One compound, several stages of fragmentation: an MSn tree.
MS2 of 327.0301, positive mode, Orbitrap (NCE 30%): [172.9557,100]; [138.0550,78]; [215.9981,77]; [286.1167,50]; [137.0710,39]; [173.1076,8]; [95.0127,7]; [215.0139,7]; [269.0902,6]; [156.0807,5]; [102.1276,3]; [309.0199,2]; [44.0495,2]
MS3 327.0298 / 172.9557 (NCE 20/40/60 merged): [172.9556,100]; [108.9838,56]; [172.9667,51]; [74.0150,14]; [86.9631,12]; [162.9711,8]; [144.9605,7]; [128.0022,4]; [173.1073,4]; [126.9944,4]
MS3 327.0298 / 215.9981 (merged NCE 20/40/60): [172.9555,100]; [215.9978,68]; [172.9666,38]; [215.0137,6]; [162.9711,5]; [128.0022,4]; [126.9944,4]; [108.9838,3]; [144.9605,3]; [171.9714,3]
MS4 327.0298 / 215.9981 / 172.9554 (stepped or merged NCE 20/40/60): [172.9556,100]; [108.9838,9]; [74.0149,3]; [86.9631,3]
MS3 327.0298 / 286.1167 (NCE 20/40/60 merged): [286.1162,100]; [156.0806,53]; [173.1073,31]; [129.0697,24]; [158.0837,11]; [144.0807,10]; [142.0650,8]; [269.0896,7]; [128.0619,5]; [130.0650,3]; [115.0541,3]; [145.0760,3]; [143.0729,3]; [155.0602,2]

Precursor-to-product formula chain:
C14H13Cl2N2O3+, minus C7H10N2O2 gives C7H3Cl2O+
C14H13Cl2N2O3+, minus C5H5NO2 gives C9H8Cl2NO+, minus C2H5N gives C7H3Cl2O+
What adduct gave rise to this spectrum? [M+H]+. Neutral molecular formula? C14H12Cl2N2O3. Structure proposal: c1(C(=O)NCCNC(=O)c2ccco2)ccc(Cl)cc1Cl. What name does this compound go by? N-(2-{[(2,4-dichlorophenyl)carbonyl]amino}ethyl)furan-2-carboxamide.
